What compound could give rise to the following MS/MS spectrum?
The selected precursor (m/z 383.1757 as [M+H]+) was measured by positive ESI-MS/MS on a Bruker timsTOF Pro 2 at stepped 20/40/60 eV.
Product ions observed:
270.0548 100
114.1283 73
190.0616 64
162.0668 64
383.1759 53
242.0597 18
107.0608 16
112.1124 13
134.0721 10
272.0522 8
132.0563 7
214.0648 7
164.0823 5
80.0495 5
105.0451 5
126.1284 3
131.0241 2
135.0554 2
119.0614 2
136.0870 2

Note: [M+H]+ assumed; M = 383.1757 - 1.0073 = 382.1684 Da.
The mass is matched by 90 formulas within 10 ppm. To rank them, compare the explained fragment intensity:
C17H26N4O4S +2.5 ppm, 98%
C16H24FN6O2P +0.5 ppm, 67%
C15H20F2N8O2 +1.8 ppm, 67%
Taking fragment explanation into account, C17H26N4O4S ranks highest (+2.5 ppm; RDBE 7).
Peak-by-peak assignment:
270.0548 C10H12N3O4S+, loss of C7H15N
190.0616 C9H8N3O2+, loss of C8H19NO2S
162.0668 C8H8N3O+, loss of C9H19NO3S
114.1283 C7H16N+, loss of C10H11N3O4S
107.0608 C6H7N2+, loss of C11H20N2O4S
Annotation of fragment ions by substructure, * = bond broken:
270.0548 *C(=O)Cn1cnc2c(c1=O)CCN(S(C)(=O)=O)C2
190.0616 *C(=O)Cn1cnc2c(c1=O)CCN(*)C2
162.0668 *Cn1cnc2c(c1=O)CCN(*)C2
114.1283 *N1C(C)CCCC1C
We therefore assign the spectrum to CC1CCCC(C)N1C(=O)Cn1cnc2c(c1=O)CCN(S(C)(=O)=O)C2, a compound of formula C17H26N4O4S.
